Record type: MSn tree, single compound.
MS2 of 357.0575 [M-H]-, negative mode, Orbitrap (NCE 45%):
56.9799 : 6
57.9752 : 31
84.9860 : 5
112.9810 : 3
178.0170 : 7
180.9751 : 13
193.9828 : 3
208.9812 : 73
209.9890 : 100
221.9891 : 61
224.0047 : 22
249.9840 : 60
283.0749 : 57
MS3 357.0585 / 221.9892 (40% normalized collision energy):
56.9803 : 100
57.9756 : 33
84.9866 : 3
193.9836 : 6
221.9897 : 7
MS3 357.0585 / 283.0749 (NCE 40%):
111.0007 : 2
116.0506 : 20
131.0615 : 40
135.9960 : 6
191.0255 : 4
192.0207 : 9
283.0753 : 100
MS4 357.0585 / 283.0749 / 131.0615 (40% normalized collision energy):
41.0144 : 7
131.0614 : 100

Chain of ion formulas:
C17H14ClN4OS-, minus C8H9NO gives C9H5ClN3S-
Anyone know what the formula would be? C17H15ClN4OS. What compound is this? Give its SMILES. c1cccc(C)c1NC(=O)CSc1n[nH]c(-c2ccc(Cl)cc2)n1.
